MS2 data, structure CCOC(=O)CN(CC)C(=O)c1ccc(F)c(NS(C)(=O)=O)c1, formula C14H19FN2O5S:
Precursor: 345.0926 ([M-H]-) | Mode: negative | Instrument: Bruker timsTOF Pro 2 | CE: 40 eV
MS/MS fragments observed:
- big peaks [over 30%]: 187.011,193.078,220.065,221.073
- mid-size peaks [5 to 30%]: 78.986,192.071,195.093,243.024
Collision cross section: 176.6
